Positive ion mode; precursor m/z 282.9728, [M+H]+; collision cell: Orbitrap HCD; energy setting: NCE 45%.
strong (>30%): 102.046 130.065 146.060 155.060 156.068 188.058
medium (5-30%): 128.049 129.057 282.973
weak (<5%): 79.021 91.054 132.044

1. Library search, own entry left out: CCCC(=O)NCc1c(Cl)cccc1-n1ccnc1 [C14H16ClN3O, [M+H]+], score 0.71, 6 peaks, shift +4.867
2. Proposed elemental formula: C10H7IN2
3. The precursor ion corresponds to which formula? C10H8IN2+
4. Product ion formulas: 156.068 C10H8N2+, 155.060 C10H7N2+
5. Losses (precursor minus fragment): I (an iodine radical) to 156.068; HI (hydrogen iodide) to 155.060
6. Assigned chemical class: Diazines / Pyrimidines and pyrimidine derivatives
7. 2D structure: Ic1cc(-c2ccccc2)ncn1
8. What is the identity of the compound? 4-iodo-6-phenylpyrimidine
